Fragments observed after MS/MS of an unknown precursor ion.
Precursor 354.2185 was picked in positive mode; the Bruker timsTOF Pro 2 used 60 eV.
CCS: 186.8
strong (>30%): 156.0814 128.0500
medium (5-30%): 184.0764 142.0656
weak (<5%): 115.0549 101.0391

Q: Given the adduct [M+H]+, what is the neutral mass? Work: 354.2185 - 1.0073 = 353.2112 Da.
Within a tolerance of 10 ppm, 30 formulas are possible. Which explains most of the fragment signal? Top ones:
C14H27N9S +0.6 ppm, 88%
C21H27N3O2 +2.5 ppm, 100%
C16H25F2N7 -7.7 ppm, 88%
C26H27N -8.9 ppm, 88%
The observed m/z 184.0764 matches C12H10NO+, which is contained in C21H27N3O2 and absent from C26H27N.
C21H27N3O2 is favoured by the fragmentation data (+2.5 ppm; RDBE 10).
Fragment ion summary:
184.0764 C12H10NO+, loss of C9H18N2O
156.0814 C11H10N+, loss of C10H18N2O2
142.0656 C10H8N+, loss of C11H20N2O2
128.0500 C9H6N+, loss of C12H22N2O2
Putative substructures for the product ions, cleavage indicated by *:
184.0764 *C(=O)CCc1ccc2ccccc2n1
156.0814 *CCc1ccc2ccccc2n1
142.0656 *Cc1ccc2ccccc2n1
128.0500 *c1ccc2ccccc2n1
Conclusion: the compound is C1(C(=O)NC(C)C)CCCN(C(=O)CCc2ccc3ccccc3n2)C1, formula C21H27N3O2.
